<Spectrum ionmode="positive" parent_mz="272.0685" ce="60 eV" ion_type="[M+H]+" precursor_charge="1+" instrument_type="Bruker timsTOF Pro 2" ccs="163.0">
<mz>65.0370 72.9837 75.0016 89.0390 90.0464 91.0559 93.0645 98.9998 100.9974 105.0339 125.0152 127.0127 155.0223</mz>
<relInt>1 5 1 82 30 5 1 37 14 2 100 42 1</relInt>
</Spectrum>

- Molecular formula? C12H14ClNO4
- Elucidated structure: Cc1c(Cl)cccc1OCC(=O)NC(C)C(=O)O
